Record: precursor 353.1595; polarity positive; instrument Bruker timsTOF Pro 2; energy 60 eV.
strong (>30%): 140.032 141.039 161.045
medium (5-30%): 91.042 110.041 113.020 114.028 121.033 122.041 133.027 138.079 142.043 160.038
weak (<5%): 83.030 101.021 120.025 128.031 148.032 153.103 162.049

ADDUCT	[M+H]+
PRECURSOR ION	C17H20F3N4O+
FRAGMENTS	160.038 C7H5F3N+; 138.079 C7H10N2O+; 122.041 C7H5FN+
FORMULA	C17H19F3N4O
GROUPS	nitrile; pyridine; pyrazole; trifluoromethyl
SMILES	c1(O)c(CCC#N)c(C(C)(C)C)nn1Cc1cccnc1C(F)(F)F
